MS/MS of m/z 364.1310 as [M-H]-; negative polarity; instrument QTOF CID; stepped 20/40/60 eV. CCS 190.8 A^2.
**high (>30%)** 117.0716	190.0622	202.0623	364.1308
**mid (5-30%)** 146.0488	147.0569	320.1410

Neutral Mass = 365.1376
Precursor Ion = C20H18N3O4-
Fragments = 320.1410 C19H18N3O2-; 202.0623 C10H8N3O2-; 190.0622 C9H8N3O2-; 146.0488 C8H6N2O-; 117.0716 C9H9-
Neutral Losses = CO2 (carbon dioxide) to 320.1410
Formula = C20H19N3O4
Groups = carboxylic acid, amide, benzene ring, pyrrolidine, imidazole
Smiles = Cn1c(=O)[nH]c2ccc(C(=O)N3CC(C(=O)O)C(c4ccccc4)C3)cc21
